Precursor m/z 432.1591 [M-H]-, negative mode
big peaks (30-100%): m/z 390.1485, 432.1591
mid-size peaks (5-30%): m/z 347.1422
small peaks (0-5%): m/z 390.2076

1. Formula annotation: C21H27N3O5S
2. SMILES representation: COc1ccc(-c2c(C)noc2NC(C)=O)cc1S(=O)(=O)NCCC1=CCCCC1
3. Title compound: N-[4-(3-{[2-(CYCLOHEX-1-EN-1-YL)ETHYL]SULFAMOYL}-4-METHOXYPHENYL)-3-METHYL-1,2-OXAZOL-5-YL]ACETAMIDE
4. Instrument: Orbitrap ID-X
5. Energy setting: NCE 20%
